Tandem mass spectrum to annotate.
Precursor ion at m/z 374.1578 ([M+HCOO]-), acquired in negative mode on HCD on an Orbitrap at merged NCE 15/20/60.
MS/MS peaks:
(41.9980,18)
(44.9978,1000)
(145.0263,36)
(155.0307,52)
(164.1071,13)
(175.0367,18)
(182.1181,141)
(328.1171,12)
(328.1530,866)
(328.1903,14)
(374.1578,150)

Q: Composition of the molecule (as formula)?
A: C17H22F3NO2
Q: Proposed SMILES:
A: O=C(CC1CCCCC1)NCC(O)c1ccc(C(F)(F)F)cc1
